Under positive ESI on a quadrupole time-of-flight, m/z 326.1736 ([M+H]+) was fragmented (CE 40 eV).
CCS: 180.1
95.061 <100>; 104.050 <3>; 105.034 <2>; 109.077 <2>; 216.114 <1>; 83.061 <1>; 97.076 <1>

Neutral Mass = 325.1651
Candidate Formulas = C16H19N7O (+3.7 ppm), C20H23NO3 (-4.5 ppm), C17H24FNO4 (-8.0 ppm); 31 CHNOPSFCl formulas within 10 ppm
Formula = C16H19N7O
Rdbe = 11
Smiles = CC(C(=O)N(C)Cc1nccn1C)n1nnc(-c2ccccc2)n1
Name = N-methyl-N-[(1-methyl-1H-imidazol-2-yl)methyl]-2-(5-phenyl-2H-1,2,3,4-tetrazol-2-yl)propanamide
